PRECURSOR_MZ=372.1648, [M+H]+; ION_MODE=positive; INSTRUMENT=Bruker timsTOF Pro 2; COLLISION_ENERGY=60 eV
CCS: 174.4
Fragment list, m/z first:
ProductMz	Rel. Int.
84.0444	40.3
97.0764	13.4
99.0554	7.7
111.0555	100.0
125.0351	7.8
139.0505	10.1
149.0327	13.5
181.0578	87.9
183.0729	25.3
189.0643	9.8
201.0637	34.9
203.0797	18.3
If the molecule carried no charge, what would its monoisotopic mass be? 371.1569
Determine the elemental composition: C16H20F3N5O2
Elucidated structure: c1c(NC(=O)CN(C)CC2CCc3nc(C(F)(F)F)cn3C2)noc1C
